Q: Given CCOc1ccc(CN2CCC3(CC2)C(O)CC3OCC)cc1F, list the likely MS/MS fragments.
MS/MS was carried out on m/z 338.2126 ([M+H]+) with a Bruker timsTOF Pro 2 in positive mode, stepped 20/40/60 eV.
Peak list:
strong (>30%): 125.0409 [C7H6FO+] 153.0720 [C9H10FO+] 338.2132 [C19H29FNO3+]
medium (5-30%): 77.0396 105.0343
